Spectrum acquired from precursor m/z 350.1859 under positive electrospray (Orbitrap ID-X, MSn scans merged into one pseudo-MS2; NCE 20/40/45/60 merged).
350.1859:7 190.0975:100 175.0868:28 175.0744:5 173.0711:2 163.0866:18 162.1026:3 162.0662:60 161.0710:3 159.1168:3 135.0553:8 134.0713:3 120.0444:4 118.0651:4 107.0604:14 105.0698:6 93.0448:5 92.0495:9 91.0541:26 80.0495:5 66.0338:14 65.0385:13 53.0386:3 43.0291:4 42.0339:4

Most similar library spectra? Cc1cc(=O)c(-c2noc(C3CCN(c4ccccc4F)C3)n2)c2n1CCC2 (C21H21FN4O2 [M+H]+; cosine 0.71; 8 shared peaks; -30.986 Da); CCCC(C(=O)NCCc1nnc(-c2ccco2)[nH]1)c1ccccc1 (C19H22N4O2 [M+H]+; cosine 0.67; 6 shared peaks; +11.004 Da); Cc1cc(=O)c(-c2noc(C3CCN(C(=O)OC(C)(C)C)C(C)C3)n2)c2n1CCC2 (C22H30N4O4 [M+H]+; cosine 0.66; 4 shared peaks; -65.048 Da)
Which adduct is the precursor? [M+H]+
Anyone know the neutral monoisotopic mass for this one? 349.1790
Candidate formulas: C21H23N3O2 (-1.2 ppm), C16H24ClN7 (+1.3 ppm), C15H28ClF4NO (-2.7 ppm), C14H23N9S (-3.1 ppm); 19 CHNOPSFCl formulas within 5 ppm
Anyone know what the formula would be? C21H23N3O2
Can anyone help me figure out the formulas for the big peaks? 190.0975 C10H12N3O+, 162.0662 C8H8N3O+, 107.0604 C6H7N2+, 92.0495 C6H6N+, 91.0541 C7H7+
Diagnostic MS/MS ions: 91.0541 = benzyl/tropylium
Elucidated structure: Cc1cc(=O)c(-c2noc(C(c3ccccc3)C(C)C)n2)c2n1CCC2
